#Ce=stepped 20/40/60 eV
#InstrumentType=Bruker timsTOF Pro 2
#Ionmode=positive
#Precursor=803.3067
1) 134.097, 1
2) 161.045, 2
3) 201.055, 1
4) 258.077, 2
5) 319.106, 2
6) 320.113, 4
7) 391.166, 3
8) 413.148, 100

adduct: [2M+Na]+
formula: C23H22N2O4
groups: amide, benzene ring, furan
name: N-[2-oxo-2-(1,2,3,4-tetrahydroquinolin-1-yl)ethyl]-3-(phenoxymethyl)furan-2-carboxamide
smiles: C1Cc2ccccc2N(C(=O)CNC(=O)c2occc2COc2ccccc2)C1
